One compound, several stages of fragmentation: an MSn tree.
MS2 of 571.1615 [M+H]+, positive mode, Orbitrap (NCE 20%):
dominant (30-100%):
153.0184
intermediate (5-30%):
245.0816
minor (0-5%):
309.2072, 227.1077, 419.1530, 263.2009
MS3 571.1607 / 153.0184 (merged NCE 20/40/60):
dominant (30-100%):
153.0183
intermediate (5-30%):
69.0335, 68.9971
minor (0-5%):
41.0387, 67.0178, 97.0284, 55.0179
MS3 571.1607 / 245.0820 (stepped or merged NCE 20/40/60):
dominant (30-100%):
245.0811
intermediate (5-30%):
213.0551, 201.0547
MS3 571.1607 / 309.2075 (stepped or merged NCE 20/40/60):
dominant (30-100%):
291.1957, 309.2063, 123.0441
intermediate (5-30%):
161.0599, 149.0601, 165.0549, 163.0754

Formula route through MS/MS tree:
C32H27O10+, minus C25H22O6 gives C7H5O4+
C32H27O10+, minus C18H14O6 gives C14H13O4+
{"formula": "C32H26O10", "class": "Phenylpropanoids and polyketides > Flavonoids > Biflavonoids and polyflavonoids", "name": "(-)-CHAMAEJASMENIN B", "smiles": "COc1ccc(C2Oc3cc(O)cc(O)c3C(=O)C2C2C(=O)c3c(O)cc(O)cc3OC2c2ccc(OC)cc2)cc1", "reported_from": "Stellera chamaejasme, Wikstroemia sikokiana and 1 more"}
